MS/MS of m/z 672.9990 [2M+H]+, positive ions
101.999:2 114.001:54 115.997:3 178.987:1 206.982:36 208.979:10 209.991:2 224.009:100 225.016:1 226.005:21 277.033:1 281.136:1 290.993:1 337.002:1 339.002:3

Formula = C12H8ClF3N2O2S
Rdbe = 8
Smiles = O=C(NCc1csc(=O)[nH]1)c1ccc(C(F)(F)F)cc1Cl
Instrument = Bruker timsTOF Pro 2
Collision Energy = 60 eV
Ccs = 233.7
